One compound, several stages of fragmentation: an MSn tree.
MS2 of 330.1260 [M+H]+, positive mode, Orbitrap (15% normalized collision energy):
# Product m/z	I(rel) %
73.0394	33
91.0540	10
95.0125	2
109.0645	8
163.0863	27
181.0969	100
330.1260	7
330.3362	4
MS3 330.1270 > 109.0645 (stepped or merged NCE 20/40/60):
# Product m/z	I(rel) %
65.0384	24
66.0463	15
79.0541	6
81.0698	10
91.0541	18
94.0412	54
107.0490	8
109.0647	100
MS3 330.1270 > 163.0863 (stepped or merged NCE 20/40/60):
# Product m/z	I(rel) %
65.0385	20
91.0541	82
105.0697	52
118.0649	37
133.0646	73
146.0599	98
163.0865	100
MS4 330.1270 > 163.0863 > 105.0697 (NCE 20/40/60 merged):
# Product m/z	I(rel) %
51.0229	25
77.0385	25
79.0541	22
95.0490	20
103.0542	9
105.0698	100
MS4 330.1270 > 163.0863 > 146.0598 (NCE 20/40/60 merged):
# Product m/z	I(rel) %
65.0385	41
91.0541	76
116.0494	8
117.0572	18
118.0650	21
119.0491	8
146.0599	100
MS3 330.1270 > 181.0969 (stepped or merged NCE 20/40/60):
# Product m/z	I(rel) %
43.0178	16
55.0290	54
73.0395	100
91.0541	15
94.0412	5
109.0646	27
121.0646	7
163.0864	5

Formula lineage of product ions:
C17H20N3O2S+ -(C10H11N3OS)-> C7H9O+
C17H20N3O2S+ -(C8H9NOS)-> C9H11N2O+ -(CH2N2O)-> C8H9+
C17H20N3O2S+ -(C8H9NOS)-> C9H11N2O+ -(H3N)-> C9H8NO+
C17H20N3O2S+ -(C8H7NS)-> C9H13N2O2+
formula	C17H19N3O2S
smiles	c1(OCC(=O)NNC(=S)NCc2ccccc2)cccc(C)c1
